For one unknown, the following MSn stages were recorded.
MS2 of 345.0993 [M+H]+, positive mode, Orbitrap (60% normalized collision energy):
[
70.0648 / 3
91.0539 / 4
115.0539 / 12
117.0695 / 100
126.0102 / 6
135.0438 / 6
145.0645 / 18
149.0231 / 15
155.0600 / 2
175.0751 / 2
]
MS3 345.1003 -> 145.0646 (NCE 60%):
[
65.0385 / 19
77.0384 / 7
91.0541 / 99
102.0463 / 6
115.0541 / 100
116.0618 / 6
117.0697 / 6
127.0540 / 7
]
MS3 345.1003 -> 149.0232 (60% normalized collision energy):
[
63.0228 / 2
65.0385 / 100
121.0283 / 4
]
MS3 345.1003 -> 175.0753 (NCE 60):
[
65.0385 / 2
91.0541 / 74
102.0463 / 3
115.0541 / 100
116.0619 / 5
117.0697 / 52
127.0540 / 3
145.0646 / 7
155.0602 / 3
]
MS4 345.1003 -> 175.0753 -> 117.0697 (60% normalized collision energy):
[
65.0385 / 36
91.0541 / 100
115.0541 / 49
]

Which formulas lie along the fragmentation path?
C18H18ClN2O3+ -(C8H9ClN2O2)-> C10H9O+
C18H18ClN2O3+ -(C7H7ClN2O)-> C11H11O2+ -(C2H2O2)-> C9H9+
FORMULA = C18H17ClN2O3
SMILES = O=C(Nc1ccccc1Cl)N1CCC(c2ccc3c(c2)OCO3)C1
